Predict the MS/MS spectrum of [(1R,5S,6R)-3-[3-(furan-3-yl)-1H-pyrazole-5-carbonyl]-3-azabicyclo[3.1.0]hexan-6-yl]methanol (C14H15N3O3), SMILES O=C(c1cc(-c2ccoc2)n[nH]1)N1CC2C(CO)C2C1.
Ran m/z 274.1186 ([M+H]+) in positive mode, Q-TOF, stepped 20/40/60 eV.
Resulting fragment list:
strong (>30%): 274.119 [C14H16N3O3+] 161.035 [C8H5N2O2+]
medium (5-30%): 134.024 133.040 [C7H5N2O+] 114.092 [C6H12NO+] 106.029 [C6H4NO+] 105.046 [C6H5N2+] 78.034 [C5H4N+]
weak (<5%): 96.081 [C6H10N+]
